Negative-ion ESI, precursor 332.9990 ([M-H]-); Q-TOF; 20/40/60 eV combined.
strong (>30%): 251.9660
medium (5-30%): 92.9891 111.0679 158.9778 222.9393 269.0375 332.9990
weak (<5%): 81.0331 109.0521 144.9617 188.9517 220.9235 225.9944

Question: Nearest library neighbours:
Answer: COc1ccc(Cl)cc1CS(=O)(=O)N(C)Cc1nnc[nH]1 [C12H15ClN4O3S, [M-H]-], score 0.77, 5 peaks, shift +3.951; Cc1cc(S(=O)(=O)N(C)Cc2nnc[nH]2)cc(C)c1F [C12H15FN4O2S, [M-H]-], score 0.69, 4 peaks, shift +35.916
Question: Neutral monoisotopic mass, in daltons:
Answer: 334.0058
Question: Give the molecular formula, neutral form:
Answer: C11H12Cl2N4O2S
Question: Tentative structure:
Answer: CN(Cc1nnc[nH]1)S(=O)(=O)Cc1ccc(Cl)c(Cl)c1
